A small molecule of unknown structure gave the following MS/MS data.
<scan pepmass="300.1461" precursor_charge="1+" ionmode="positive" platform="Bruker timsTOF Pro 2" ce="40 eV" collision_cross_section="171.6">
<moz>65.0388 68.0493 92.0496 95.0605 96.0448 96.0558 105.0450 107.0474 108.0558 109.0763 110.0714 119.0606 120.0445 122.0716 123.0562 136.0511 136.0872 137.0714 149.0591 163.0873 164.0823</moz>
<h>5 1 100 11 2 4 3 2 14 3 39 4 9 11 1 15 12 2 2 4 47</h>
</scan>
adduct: [M+H]+
formula: C15H17N5O2
smiles: Cc1cccc(C(=O)NC2CCN(c3cnn(C)c3)C2=O)n1
